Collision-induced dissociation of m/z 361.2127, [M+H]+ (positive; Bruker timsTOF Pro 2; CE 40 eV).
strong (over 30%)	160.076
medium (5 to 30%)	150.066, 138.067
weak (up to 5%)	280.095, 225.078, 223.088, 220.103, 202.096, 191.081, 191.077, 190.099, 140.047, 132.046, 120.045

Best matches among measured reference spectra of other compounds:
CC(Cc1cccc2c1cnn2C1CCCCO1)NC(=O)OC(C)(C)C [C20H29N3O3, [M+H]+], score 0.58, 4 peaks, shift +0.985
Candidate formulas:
C20H28N2O4 (+1.4 ppm), C17H29FN2O5 (-1.7 ppm), C13H25F5N6 (-1.8 ppm), C16H24N8O2 (+8.9 ppm); 40 CHNOPSFCl formulas within 10 ppm
Which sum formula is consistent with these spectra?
C20H28N2O4
Structure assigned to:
1-({[2-(dimethylcarbamoyl)-4-methylphenyl]carbamoyl}methyl)cycloheptane-1-carboxylic acid
Identify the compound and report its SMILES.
Cc1ccc(NC(=O)CC2(C(=O)O)CCCCCC2)c(C(=O)N(C)C)c1
